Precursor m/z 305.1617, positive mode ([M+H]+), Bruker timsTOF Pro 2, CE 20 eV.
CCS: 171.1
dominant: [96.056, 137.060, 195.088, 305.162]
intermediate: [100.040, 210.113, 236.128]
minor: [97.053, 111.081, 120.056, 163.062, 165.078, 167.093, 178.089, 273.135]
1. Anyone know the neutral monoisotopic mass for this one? 304.1535
2. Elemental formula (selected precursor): C15H21N4O3+
3. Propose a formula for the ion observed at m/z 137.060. C8H9O2+
4. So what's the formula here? C15H20N4O3
5. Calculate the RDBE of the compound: 8
6. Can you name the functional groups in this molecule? amide; methoxy; pyrrolidine; furan
7. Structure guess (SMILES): CCc1oc(C(=O)N2CC(OC)CC2c2ncn[nH]2)cc1C
